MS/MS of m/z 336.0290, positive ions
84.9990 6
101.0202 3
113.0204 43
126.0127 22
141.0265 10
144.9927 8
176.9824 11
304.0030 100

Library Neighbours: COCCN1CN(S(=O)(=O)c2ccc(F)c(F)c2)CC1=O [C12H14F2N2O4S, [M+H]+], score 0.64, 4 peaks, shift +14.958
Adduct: [M+H]+
Neutral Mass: 335.0210
Formula: C11H11F2N3O3S2
Precursor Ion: C11H12F2N3O3S2+
Groups: methoxy; sulfonamide; benzene ring; aryl fluoride
Smiles: COC(C)c1nsc(NS(=O)(=O)c2ccc(F)c(F)c2)n1
Name: 3,4-difluoro-N-[3-(1-methoxyethyl)-1,2,4-thiadiazol-5-yl]benzene-1-sulfonamide
Instrument: Bruker timsTOF Pro 2
Collision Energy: stepped 20/40/60 eV
Ccs: 168.8
